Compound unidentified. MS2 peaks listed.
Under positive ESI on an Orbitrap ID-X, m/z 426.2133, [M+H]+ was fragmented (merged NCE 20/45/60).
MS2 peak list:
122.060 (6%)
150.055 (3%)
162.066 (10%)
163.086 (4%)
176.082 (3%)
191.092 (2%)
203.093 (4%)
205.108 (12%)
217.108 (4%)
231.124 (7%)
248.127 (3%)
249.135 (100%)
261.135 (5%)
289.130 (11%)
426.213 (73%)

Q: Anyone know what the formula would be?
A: C22H27N5O4
Q: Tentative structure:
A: C1COCCN1c1nc2cc(C)n(C)c2c(=O)n1CC(=O)Nc1ccc(OCC)cc1
Q: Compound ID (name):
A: 2-[5,6-DIMETHYL-2-(MORPHOLIN-4-YL)-4-OXO-3H,4H,5H-PYRROLO[3,2-D]PYRIMIDIN-3-YL]-N-(4-ETHOXYPHENYL)ACETAMIDE
